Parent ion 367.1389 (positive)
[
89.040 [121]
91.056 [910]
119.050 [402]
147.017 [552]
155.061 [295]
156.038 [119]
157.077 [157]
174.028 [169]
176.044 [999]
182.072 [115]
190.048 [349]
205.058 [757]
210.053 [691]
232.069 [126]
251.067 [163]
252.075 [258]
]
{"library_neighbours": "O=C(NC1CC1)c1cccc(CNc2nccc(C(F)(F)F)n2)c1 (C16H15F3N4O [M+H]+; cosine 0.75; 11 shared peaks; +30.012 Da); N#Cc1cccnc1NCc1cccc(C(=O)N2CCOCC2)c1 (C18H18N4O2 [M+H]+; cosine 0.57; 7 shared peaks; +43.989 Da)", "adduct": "[M+H]+", "neutral_mass": "366.1304", "candidate_formulas": "C14H26F4O2S2 (+1.6 ppm), C17H17F3N4O2 (+3.4 ppm), C14H26N2O5S2 (+9.0 ppm); 101 CHNOPSFCl formulas within 10 ppm", "formula": "C17H17F3N4O2", "fragments": "252.075 C12H9F3N3+, 176.044 C6H5F3N3+, 147.017 C5H2F3N2+", "smiles": "O=C(c1cccc(CNc2nccc(C(F)(F)F)n2)c1)N1CCOCC1", "instrument": "Bruker timsTOF Pro 2", "collision_energy": "60 eV", "ccs": "178.2"}
